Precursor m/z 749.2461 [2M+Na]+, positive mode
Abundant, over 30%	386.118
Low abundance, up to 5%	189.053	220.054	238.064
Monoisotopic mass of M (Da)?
363.1282
Top-ranked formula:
C19H19F2NO4
Fragment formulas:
220.054 C10H9F2NNaO+
2D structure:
COc1ccccc1CC(=O)N(CCC(=O)O)Cc1cccc(F)c1F
Instrument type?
Bruker timsTOF Pro 2
Collision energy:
40 eV
Collision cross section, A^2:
255.8
